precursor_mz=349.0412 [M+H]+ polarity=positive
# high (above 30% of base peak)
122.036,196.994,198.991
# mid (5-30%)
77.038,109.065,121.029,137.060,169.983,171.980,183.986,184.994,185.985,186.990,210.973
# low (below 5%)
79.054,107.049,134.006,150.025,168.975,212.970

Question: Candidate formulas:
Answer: C16H13ClN2O3S (+1.1 ppm), C7H14F5N2O4PS (+2.1 ppm), C12H11F3N4OS2 (+3.7 ppm), C15H18Cl2O3S (-4.2 ppm), C10H2F6N8 (+9.4 ppm); 135 CHNOPSFCl formulas within 10 ppm
Question: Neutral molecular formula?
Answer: C16H13ClN2O3S
Question: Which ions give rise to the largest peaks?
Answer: 196.994 C8H6ClN2S+, 184.994 C7H6ClN2S+, 169.983 C7H5ClNS+
Question: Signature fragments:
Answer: 77.038 = phenyl
Question: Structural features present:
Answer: amide, methoxy, benzene ring, thiazole, aryl chloride
Question: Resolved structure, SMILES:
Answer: COc1ccccc1OCC(=O)Nc1nc2ccc(Cl)cc2s1
Question: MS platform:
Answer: Bruker timsTOF Pro 2
Question: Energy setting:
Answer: 40 eV
Question: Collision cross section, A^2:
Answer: 176.4
